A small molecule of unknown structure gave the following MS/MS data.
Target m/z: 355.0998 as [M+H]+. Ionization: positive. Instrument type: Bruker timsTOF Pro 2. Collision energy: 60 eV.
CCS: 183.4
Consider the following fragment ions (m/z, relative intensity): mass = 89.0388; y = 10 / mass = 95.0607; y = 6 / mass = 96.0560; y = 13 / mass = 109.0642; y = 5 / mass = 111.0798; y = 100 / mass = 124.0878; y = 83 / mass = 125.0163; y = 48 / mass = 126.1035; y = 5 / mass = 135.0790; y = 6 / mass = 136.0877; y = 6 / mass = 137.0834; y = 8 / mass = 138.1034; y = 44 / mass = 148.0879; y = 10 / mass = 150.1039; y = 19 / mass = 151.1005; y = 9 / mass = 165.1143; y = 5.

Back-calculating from [M+H]+, 355.0998 - 1.0073 yields a neutral mass of 354.0925 Da.
Mass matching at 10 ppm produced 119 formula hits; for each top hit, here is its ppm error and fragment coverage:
C18H12F2N4O2 -0.9 ppm, 100%
C10H16F2N6O4S +1.0 ppm, 100%
C13H18N6O2S2 -2.1 ppm, 100%
C15H19ClN4O2S +2.3 ppm, 100%
C13H12F6N4O +2.8 ppm, 100%
Tied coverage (C15H19ClN4O2S / C18H12F2N4O2). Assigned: C15H19ClN4O2S | +2.3 ppm | RDBE 8
Fragment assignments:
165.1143 C8H13N4+, loss of C7H7ClO2S
138.1034 C7H12N3+, loss of C8H8ClNO2S
136.0877 C7H10N3+, loss of C8H10ClNO2S
126.1035 C6H12N3+, loss of C9H8ClNO2S
124.0878 C6H10N3+, loss of C9H10ClNO2S
96.0560 C4H6N3+, loss of C11H14ClNO2S
95.0607 C5H7N2+, loss of C10H13ClN2O2S
89.0388 C7H5+, loss of C8H15ClN4O2S
The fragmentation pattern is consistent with CCc1nc2n(n1)CC(NS(=O)(=O)c1ccc(C)c(Cl)c1)CC2, formula C15H19ClN4O2S.
Record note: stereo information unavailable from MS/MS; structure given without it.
